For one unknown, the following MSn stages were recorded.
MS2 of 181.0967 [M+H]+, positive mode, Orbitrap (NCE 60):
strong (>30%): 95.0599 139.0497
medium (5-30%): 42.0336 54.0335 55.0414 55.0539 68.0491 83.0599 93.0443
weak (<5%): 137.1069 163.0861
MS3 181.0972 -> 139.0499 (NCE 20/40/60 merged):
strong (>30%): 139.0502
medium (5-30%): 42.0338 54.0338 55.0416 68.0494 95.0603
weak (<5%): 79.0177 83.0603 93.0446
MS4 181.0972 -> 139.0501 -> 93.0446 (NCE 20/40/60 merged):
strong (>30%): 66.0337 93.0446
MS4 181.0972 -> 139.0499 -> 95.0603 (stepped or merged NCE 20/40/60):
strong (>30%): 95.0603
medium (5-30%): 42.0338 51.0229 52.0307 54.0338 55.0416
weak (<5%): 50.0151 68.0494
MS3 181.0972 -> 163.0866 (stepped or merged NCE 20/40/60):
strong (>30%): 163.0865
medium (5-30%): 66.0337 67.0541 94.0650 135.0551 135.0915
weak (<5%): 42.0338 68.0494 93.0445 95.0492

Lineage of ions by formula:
C9H13N2O2+ -(C3H6)-> C6H7N2O2+ -(CH2O2)-> C5H5N2+
C9H13N2O2+ -(C3H6)-> C6H7N2O2+ -(CO2)-> C5H7N2+
C9H13N2O2+ -(H2O)-> C9H11N2O+
Formula	C9H12N2O2
Smiles	Cn1nc2c(c1C(=O)O)CCCC2
